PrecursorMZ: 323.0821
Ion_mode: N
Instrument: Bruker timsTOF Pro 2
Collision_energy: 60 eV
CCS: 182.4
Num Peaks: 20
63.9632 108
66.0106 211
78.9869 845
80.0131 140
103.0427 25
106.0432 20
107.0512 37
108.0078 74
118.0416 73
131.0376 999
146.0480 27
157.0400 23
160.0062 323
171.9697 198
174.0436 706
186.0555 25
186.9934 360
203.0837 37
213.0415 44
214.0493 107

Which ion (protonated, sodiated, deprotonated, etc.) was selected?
[M-H]-
What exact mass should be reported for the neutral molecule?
324.0892
Precursor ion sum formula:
C13H15N4O4S-
Determine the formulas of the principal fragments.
213.0415 C10H5N4O2-; 186.9934 C4H3N4O3S-; 107.0512 C7H7O-; 78.9869 CH3O2S-; 66.0106 C2N3-; 63.9632 O2S-
Note: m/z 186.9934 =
C4H3N4O3S-
Neutral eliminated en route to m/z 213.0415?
C3H10O2S
Molecular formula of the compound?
C13H16N4O4S
Note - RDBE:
8
What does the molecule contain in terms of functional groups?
amide, benzene ring
Structure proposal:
Cc1cc(C(=O)Nc2nnc(S(C)(=O)=O)[nH]2)ccc1OCC
